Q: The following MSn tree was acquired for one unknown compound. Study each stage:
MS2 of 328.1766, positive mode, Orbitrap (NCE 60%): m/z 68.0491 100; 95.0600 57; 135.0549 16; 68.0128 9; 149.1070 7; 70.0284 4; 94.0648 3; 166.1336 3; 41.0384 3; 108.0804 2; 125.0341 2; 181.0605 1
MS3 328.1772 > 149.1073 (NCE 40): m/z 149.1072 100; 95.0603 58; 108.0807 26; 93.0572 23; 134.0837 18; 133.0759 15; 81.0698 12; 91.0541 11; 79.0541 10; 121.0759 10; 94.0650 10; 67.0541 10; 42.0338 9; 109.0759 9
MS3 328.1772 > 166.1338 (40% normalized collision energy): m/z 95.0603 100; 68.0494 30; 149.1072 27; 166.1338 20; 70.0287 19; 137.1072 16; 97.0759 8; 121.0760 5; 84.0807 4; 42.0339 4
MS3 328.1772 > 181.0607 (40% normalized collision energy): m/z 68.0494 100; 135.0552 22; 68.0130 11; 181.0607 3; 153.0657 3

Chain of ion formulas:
C17H22N5O2+ -(C8H9N3O2)-> C9H13N2+
C17H22N5O2+ -(C8H6N2O2)-> C9H16N3+
Question: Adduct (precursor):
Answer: [M+H]+
Question: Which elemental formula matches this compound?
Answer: C17H21N5O2
Question: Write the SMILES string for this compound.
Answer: Cn1cc(CC2CCN(C(=O)c3cc(=O)[nH]c(C4CC4)n3)C2)cn1
Question: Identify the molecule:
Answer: 2-cyclopropyl-6-{3-[(1-methyl-1H-pyrazol-4-yl)methyl]pyrrolidine-1-carbonyl}-3,4-dihydropyrimidin-4-one
